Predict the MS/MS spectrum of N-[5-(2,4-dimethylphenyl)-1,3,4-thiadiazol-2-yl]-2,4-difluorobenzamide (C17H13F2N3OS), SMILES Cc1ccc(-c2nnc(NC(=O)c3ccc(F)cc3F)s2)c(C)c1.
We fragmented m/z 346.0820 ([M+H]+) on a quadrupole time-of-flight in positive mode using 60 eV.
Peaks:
113.021:53[C6H3F2+] 117.058:9 130.066:2 132.082:10 141.016:100
